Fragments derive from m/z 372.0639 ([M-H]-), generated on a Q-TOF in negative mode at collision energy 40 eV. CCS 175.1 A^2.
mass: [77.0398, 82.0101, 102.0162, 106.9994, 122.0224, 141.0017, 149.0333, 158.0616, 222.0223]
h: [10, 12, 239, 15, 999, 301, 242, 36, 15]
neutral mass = 373.0708
formula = C15H14F3N3O3S
precursor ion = C15H13F3N3O3S-
fragments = 158.0616 C10H8NO-, 149.0333 C5H4F3N2-, 141.0017 C6H5O2S-
smiles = Cn1ncc(C(F)(F)F)c1C(=O)NC1CCS(=O)(=O)c2ccccc21
